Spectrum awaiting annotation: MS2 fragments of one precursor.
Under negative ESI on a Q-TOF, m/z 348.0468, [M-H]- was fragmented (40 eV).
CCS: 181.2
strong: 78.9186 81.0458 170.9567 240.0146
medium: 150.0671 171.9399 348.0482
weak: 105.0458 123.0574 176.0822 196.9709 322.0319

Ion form [M-H]-; neutral M computed as 348.0468 + 1.0073 = 349.0541.
Elemental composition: C14H16BrN5O, +0.7 ppm, RDBE 9.
How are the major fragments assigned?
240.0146 C9H11BrN3-, loss of C5H4N2O
170.9567 C5H4BrN2-, loss of C9H11N3O
150.0671 C7H8N3O-, loss of C7H7BrN2
81.0458 C4H5N2-, loss of C10H10BrN3O
78.9186 Br-, loss of C14H15N5O; bromide
These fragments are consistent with 1-(5-bromopyridin-2-yl)-4-(2-methyl-1H-imidazole-4-carbonyl)piperazine, C14H16BrN5O (Cc1nc(C(=O)N2CCN(c3ccc(Br)cn3)CC2)c[nH]1).
